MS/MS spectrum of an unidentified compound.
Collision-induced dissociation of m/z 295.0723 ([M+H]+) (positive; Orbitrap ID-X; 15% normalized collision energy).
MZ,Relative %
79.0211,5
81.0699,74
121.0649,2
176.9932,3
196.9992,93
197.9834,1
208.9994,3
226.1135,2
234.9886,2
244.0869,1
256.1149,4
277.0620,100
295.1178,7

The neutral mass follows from [M+H]+ as 295.0723 - 1.0073 = 294.0650 Da.
Of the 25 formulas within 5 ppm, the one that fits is C11H13F3N2O2S (+0.1 ppm, RDBE 5).
Subformula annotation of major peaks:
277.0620 C11H12F3N2OS+, loss of water (H2O)
196.9992 C5H4F3N2OS+, loss of C6H10O
81.0699 C6H9+, loss of C5H5F3N2O2S
Result: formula C11H13F3N2O2S, SMILES O=C(NCC1(O)CCCC1)c1ncsc1C(F)(F)F
